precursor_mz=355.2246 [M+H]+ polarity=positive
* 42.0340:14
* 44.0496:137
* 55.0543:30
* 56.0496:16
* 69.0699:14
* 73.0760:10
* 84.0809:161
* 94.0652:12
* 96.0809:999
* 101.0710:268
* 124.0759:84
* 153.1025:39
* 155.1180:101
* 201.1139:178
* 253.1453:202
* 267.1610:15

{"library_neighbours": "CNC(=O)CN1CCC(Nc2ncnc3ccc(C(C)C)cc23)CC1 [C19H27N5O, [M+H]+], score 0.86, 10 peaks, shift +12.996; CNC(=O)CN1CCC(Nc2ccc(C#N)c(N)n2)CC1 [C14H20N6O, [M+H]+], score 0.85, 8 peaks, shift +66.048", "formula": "C19H26N6O", "fragments": "253.1453 C15H17N4+; 101.0710 C4H9N2O+; 96.0809 C6H10N+", "smiles": "CCc1cc(NC2CCN(CC(=O)NC)CC2)nc(-c2ccncc2)n1", "instrument": "Orbitrap ID-X", "collision_energy": "NCE 45"}
